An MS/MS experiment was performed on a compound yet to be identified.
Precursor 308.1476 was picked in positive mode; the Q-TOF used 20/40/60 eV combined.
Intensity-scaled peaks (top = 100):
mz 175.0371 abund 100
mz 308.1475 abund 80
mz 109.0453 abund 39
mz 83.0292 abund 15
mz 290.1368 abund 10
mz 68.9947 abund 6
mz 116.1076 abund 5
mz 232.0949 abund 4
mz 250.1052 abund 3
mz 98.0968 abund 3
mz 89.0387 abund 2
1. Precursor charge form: [M+H]+
2. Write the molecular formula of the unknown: C14H20F3NO3
3. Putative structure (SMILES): CC(O)CN(Cc1cccc(OC(F)(F)F)c1)C(C)CO
